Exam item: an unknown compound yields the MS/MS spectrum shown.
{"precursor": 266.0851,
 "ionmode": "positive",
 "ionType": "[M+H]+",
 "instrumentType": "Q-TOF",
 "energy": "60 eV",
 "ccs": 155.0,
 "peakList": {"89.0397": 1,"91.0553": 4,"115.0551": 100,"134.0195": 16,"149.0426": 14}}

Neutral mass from [M+H]+: 266.0851 - 1.0073 = 265.0778 Da.
20 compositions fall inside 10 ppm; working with C13H15NO3S (+2.1 ppm; RDBE 7).
Fragments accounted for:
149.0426 C9H9S+, loss of C4H7NO3
134.0195 C8H6S+, loss of C5H10NO3
115.0551 C9H7+, loss of C4H9NO3S
91.0553 C7H7+, loss of C6H9NO3S; benzyl/tropylium
Interpreted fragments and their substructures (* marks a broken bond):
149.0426 *C1SCCc2ccccc21
134.0195 *SCCc1ccccc1*
91.0553 *Cc1ccccc1*
Answer: C13H15NO3S, CC(NC(=O)C1SCCc2ccccc21)C(=O)O
